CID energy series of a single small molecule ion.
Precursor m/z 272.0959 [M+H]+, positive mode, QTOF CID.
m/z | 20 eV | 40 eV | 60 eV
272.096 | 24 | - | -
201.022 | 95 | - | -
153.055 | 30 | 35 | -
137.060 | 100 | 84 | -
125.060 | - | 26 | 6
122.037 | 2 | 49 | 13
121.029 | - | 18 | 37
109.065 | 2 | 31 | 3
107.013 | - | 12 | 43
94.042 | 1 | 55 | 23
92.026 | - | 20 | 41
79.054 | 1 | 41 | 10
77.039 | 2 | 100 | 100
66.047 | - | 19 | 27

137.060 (C8H9O2+) is most intense at low collision energy but is overtaken by 77.039 (C6H5+) at high collision energy.
{"fragments": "201.022 C8H9O4S+, 137.060 C8H9O2+, 125.060 C7H9O2+, 122.037 C7H6O2+, 121.029 C7H5O2+, 109.065 C7H9O+, 94.042 C6H6O+, 92.026 C6H4O+", "formula": "C12H17NO4S", "smiles": "COc1ccc(S(=O)(=O)N2CCCC2)cc1OC", "name": "1-(3,4-dimethoxybenzenesulfonyl)pyrrolidine"}
